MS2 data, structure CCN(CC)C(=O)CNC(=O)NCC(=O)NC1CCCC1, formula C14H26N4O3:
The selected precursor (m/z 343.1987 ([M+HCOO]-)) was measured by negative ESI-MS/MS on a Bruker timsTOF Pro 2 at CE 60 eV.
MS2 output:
m=73.0413;h=121 = C2H5N2O-
m=82.0668;h=92 = C5H8N-
m=84.0813;h=133 = C5H10N-
m=139.0863;h=80 = C7H11N2O-
m=141.1034;h=999 = C7H13N2O-
